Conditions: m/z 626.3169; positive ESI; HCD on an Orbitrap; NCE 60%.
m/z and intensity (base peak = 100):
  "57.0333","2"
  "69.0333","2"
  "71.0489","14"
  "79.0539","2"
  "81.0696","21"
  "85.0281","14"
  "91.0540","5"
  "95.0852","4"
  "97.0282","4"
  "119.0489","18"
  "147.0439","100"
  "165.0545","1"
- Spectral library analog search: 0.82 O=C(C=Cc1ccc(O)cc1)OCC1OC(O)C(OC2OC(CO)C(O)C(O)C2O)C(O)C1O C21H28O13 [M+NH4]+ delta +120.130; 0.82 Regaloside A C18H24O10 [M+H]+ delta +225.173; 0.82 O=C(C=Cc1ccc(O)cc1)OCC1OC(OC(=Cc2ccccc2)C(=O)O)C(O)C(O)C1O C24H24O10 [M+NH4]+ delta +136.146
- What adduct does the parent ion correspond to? [M+NH4]+
- Formula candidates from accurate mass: C31H44O12 (-0.3 ppm), C25H45N4O11P (+1.4 ppm), C28H47ClF5O4P (+1.7 ppm), C25H50Cl2N2O10 (-1.9 ppm), C30H41N8O2PS (+3.3 ppm); 266 CHNOPSFCl formulas within 5 ppm
- Formula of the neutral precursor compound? C31H44O12
- Based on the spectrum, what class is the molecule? Terpene glycosides
- Any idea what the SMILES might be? CC(C)=CCCC(C)=CCOC1OC(CO)C(OC(=O)C=Cc2ccc(O)cc2)C(OC2OC(C)C(O)C(O)C2O)C1O
- Proper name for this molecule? ligurobustoside C
- Occurrence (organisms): Ligustrum robustum, Ligustrum pricei
